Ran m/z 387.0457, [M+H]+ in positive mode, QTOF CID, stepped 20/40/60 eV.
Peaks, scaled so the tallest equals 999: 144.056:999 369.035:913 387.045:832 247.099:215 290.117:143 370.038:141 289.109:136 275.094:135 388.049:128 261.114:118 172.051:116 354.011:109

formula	C17H15BrN4O2
smiles	COc1cc(Br)cc(C)c1NC(=O)c1cc(-n2cccn2)ccn1
